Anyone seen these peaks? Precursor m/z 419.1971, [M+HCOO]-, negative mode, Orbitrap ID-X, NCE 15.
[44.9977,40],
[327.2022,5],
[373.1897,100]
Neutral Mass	374.1988
Formula	C16H30N4O4S
Neutral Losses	CH2O2 (formic acid from the adduct) to 373.1897
Smiles	O(CCNC(=O)CCCCC1SCC2NC(=O)NC21)CCOCCN
